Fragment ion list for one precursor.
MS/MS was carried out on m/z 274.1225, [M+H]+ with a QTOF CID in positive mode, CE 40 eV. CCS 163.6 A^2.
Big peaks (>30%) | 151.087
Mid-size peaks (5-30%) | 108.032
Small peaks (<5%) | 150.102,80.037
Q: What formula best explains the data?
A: C11H19N3O3S
Q: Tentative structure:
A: CC(C)Cc1cc(C(=O)NCCS(C)(=O)=O)[nH]n1
